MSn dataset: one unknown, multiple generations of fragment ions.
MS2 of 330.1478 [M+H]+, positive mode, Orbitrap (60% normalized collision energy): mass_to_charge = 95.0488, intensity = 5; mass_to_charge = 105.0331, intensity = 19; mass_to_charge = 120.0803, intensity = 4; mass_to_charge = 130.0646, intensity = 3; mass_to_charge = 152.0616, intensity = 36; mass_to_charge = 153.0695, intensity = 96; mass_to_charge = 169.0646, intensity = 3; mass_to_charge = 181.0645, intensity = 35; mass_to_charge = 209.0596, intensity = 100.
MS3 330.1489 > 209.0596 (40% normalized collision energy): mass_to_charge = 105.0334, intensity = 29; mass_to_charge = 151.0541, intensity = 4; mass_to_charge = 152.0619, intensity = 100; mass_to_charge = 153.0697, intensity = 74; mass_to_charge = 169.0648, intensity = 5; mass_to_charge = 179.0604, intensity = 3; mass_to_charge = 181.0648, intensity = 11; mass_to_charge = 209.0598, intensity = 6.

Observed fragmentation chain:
C22H20NO2+ -(C8H11N)-> C14H9O2+
Predicted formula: C22H19NO2
Give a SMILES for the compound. CCc1ccccc1NC(=O)c1ccc(C(=O)c2ccccc2)cc1
